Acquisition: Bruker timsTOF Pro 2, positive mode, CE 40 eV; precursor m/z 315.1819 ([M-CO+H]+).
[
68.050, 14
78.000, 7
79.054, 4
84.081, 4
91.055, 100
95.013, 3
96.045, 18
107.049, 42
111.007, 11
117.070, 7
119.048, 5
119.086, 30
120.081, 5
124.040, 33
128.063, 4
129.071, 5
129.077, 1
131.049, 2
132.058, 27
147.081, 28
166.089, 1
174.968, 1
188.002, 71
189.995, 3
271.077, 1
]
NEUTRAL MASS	342.1692
FORMULA	C18H22N4O3
RDBE	10
SMILES	COc1ccccc1-c1nn(C)cc1C(=O)N1CCN(C)C(=O)C1C
